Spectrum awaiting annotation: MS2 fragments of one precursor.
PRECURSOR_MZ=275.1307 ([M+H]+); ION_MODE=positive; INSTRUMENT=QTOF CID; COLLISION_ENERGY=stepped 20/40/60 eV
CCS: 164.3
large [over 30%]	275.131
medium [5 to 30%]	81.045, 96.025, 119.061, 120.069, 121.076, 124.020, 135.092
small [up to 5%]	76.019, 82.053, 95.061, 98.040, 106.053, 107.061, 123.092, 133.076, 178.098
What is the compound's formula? C14H15FN4O. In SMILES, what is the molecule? c1nccc(C(=O)NCC2CCc3nccn3C2)c1F.
